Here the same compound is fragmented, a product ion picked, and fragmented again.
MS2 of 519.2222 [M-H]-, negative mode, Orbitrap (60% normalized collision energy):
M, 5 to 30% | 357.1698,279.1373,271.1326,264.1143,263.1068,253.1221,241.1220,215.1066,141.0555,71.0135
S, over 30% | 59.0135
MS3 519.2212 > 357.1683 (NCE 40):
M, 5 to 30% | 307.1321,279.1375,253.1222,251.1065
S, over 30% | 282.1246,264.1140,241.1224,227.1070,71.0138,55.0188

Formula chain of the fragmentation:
C27H35O10- -(C6H10O5)-> C21H25O5-
formula	C27H36O10
class	Steroids and steroid derivatives / Hydroxysteroids
smiles	COC(=O)C1(C)C(OC(C)=O)CC(OC(C)=O)C2(C)c3c(O)cc(C(C)C)cc3C(O)C(OC(C)=O)C12
